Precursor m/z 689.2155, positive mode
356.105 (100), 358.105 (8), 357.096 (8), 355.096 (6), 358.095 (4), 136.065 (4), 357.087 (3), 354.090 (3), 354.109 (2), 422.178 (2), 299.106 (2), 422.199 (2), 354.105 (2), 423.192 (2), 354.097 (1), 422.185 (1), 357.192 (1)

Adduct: [2M+Na]+
Neutral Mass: 333.1147
Formula: C16H19N3O3S
Instrument: Bruker timsTOF Pro 2
Collision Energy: 20/40/60 eV combined
Ccs: 257.3
